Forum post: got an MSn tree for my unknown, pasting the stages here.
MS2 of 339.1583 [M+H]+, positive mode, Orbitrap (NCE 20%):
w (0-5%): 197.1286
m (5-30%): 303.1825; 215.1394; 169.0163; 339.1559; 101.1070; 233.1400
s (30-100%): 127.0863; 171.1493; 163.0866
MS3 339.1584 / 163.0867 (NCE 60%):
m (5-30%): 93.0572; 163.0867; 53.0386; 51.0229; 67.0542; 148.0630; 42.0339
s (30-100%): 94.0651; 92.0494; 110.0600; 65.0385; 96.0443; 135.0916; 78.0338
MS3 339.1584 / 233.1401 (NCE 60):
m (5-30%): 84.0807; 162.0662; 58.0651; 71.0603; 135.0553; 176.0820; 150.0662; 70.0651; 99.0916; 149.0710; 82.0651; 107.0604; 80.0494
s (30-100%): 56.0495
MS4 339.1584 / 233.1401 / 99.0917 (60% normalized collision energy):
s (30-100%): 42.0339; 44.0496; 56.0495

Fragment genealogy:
C16H24ClN4O2+, minus C7H13ClN2O gives C9H11N2O+
C16H24ClN4O2+, minus C4H7ClO gives C12H17N4O+, minus C7H6N2O gives C5H11N2+
So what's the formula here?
C16H23ClN4O2
Structure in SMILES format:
Cc1c(Cl)cncc1NC(=O)N1CCCN(C(=O)C(C)C)CC1
